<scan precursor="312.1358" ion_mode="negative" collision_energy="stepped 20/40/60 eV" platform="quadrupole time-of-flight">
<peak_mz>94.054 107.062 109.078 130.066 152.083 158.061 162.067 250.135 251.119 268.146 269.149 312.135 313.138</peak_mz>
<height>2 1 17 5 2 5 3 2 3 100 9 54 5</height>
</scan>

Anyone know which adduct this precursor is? [M-H]-. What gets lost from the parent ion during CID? CO2 (carbon dioxide) to 268.146. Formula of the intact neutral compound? C17H19N3O3. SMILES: n1c(C)c(C(=O)N2Cc3ccccc3CC2C(=O)O)c(C)n1C.
